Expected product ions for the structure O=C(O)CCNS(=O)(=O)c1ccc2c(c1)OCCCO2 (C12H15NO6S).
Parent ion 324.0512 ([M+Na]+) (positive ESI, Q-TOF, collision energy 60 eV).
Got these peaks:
| Peak m/z | abundance | label |
| ----- | ----- | ----- |
| 77.038 | 0.07 | C6H5+ |
| 77.041 | 0.08 |  |
| 79.054 | 0.21 | C6H7+ |
| 95.023 | 0.07 |  |
| 105.071 | 0.05 | C8H9+ |
| 107.049 | 1.00 | C7H7O+ |
| 127.035 | 0.06 |  |
